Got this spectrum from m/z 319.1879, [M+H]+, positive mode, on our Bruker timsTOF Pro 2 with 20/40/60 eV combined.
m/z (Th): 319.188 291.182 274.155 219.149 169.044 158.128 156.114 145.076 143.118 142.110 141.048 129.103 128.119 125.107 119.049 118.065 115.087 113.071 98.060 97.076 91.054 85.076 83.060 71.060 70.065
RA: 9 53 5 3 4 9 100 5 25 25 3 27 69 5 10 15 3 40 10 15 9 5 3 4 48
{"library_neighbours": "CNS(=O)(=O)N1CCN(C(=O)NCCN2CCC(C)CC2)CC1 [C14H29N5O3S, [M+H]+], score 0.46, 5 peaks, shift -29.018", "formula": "C15H22N6O2", "fragments": "143.118 C7H15N2O+; 142.110 C5H12N5+; 129.103 C6H13N2O+; 113.071 C5H9N2O+; 98.060 C5H8NO+; 97.076 C5H9N2+; 91.054 C7H7+; 70.065 C4H8N+", "smiles": "CNCC(O)CN(C)C(=O)Cn1nnc(-c2ccc(C)cc2)n1"}
